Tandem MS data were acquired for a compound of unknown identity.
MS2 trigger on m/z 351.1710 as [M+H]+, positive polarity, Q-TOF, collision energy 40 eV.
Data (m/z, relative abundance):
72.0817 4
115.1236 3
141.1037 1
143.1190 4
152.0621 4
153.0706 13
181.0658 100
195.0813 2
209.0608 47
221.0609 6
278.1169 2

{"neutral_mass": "350.1630", "precursor_ion": "C21H23N2O3+", "fragments": "221.0609 C15H9O2+, 209.0608 C14H9O2+, 181.0658 C13H9O+, 153.0706 C12H9+, 152.0621 C12H8+, 143.1190 C7H15N2O+, 115.1236 C6H15N2+, 72.0817 C4H10N+", "formula": "C21H22N2O3", "groups": "amide, lactam, benzene ring, furan", "smiles": "CCN1CCCN(C(=O)Cc2cc3c(ccc4ccccc43)o2)CC1=O"}
